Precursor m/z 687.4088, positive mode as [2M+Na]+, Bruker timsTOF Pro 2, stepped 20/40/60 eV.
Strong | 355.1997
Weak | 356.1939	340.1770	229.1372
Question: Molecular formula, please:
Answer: C19H28N2O3
Question: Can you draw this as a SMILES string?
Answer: COc1ccccc1N1CCC(CNC(=O)COC2CCCC2)C1
